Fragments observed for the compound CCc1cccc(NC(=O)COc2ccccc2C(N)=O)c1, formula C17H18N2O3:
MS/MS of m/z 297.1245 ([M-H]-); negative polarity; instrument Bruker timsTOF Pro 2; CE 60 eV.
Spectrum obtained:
S over 30%: 93.035 118.030 179.074 180.081 181.090 196.113
M 5 to 30%: 91.018 194.097
CCS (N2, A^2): 174.8
